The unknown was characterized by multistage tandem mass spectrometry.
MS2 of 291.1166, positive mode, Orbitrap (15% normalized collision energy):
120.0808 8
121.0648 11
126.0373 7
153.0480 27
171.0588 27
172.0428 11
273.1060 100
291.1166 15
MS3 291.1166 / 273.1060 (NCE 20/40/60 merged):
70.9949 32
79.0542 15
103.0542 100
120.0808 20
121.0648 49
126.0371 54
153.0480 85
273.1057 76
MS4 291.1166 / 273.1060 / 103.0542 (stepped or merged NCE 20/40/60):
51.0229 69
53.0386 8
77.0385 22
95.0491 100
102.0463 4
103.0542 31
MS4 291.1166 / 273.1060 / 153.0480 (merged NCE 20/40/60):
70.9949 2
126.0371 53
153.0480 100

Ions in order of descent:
C15H19N2O2S+, minus H2O gives C15H17N2OS+, minus C7H10N2OS gives C8H7+
C15H19N2O2S+, minus H2O gives C15H17N2OS+, minus C8H8O gives C7H9N2S+
1. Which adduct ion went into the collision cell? [M+H]+
2. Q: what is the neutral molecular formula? C15H18N2O2S
3. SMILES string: CCc1nc(CC(=O)NC(CO)c2ccccc2)cs1
